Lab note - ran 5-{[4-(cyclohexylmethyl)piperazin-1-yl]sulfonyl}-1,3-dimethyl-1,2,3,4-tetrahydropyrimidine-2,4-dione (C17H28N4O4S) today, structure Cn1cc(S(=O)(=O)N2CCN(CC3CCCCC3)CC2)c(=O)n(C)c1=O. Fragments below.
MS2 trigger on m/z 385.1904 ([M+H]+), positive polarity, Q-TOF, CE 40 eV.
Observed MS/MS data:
mz,RelativeIntensity,ion
70.0652,4,C4H8N+
72.0809,3,C4H10N+
85.0759,6,C4H9N2+
97.1012,3,C7H13+
98.0838,2,C5H10N2+
99.0918,100,C5H11N2+
140.1438,6,C9H18N+
141.0660,13,C6H9N2O2+
149.0385,3,
181.1704,13,C11H21N2+
289.0964,6,C10H17N4O4S+
385.1905,16,C17H29N4O4S+
